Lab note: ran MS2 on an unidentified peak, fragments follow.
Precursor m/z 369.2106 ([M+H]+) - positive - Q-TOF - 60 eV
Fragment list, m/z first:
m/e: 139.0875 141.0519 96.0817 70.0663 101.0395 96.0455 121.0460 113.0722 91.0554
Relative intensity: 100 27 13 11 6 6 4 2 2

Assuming [M+H]+, what neutral mass results? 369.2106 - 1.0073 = 368.2033 Da.
Formula: C18H26F2N4O2, +2.6 ppm, RDBE 7 (one of 48 candidates at 10 ppm).
Breaking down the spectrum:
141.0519 C8H7F2+, loss of C10H20N4O2
96.0817 C6H10N+, loss of C12H17F2N3O2
70.0663 C4H8N+, loss of C14H19F2N3O2
Substructures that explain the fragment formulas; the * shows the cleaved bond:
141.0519 *C(C)c1ccc(F)c(F)c1
96.0817 *CN1CCC(*)CC1
Candidate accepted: CC(NC(=O)NC1CCN(CC(=O)N(C)C)CC1)c1ccc(F)c(F)c1, C18H26F2N4O2.
